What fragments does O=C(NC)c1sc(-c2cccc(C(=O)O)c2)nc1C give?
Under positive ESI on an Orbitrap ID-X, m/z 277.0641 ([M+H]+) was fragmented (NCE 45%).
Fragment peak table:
(44.9793,22%)
(58.0286,3%) "C2H4NO+"
(70.9949,19%)
(73.0105,54%)
(104.0494,15%)
(148.0393,21%)
(165.0006,40%)
(174.0373,14%) "C10H8NS+"
(176.0530,30%) "C10H10NS+"
(200.0165,3%) "C11H6NOS+"
(202.0322,20%) "C11H8NOS+"
(218.0272,10%) "C11H8NO2S+"
(220.0428,100%) "C11H10NO2S+"
(246.0219,12%) "C12H8NO3S+"
(277.0644,11%) "C13H13N2O3S+"
